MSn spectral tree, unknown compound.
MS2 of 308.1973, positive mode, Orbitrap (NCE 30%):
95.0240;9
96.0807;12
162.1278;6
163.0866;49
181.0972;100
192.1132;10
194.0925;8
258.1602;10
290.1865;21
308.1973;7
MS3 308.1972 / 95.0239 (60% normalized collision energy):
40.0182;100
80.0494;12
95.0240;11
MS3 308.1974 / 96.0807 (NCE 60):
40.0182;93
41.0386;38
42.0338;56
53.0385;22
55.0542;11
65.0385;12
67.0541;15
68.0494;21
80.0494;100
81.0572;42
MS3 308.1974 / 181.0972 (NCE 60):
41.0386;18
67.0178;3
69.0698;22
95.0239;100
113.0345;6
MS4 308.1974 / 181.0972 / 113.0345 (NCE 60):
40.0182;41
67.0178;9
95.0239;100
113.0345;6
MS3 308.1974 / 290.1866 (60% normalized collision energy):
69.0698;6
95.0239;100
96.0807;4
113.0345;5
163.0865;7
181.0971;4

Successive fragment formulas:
C16H26N3O3+, minus C12H23NO2 gives C4H3N2O+
C16H26N3O3+, minus C10H16N2O3 gives C6H10N+
C16H26N3O3+, minus H2O gives C16H24N3O2+
{"adduct": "[M+H]+", "formula": "C16H25N3O3", "smiles": "COCC1(O)CCN(C(=O)c2ccn(C3CCCC3)n2)CC1"}
